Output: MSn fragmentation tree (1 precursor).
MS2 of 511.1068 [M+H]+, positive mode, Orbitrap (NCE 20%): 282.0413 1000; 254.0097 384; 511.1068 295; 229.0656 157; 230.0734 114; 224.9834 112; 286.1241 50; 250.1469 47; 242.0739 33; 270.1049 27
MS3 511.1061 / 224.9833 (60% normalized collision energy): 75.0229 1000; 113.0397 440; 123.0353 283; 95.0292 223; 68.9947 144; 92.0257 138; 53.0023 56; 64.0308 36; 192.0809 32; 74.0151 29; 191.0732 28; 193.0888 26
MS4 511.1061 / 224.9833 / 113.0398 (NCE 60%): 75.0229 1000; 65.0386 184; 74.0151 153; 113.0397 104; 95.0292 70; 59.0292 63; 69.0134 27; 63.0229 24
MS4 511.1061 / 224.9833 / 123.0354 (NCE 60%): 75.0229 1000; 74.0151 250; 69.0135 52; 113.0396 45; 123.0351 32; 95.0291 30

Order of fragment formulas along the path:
C24H23ClF3N2O3S+, minus C17H19ClN2 gives C7H4F3O3S+
Formula: C24H22ClF3N2O3S
Smiles: O=S(=O)(NCCCN1c2ccccc2CCc2ccc(Cl)cc21)c1ccc(OC(F)(F)F)cc1
Name: RTC-5
